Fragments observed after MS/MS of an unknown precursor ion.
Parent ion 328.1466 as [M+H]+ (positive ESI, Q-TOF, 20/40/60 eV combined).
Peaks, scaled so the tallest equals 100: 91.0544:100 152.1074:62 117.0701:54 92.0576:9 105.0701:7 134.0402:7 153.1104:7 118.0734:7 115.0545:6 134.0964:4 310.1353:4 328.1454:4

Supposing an [M+H]+ ion, M works out to 328.1466 - 1.0073 = 327.1393 Da.
42 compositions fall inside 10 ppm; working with C18H18FN3O2 (+3.1 ppm; RDBE 11).
Fragment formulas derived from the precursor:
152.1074 C9H14NO+, loss of C9H5FN2O
134.0402 C8H5FN+, loss of C10H14N2O2
117.0701 C9H9+, loss of C9H10FN3O2
105.0701 C8H9+, loss of C10H10FN3O2
91.0544 C7H7+, loss of C11H12FN3O2; benzyl/tropylium
The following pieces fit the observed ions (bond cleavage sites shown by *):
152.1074 *NC(CO)Cc1ccccc1
134.0402 *Cc1cc(C#N)ccc1F
117.0701 *CC(*)Cc1ccccc1
105.0701 *C(*)Cc1ccccc1
Identified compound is 1-[(5-cyano-2-fluorophenyl)methyl]-3-(1-hydroxy-3-phenylpropan-2-yl)urea; C18H18FN3O2; N#Cc1ccc(F)c(CNC(=O)NC(CO)Cc2ccccc2)c1
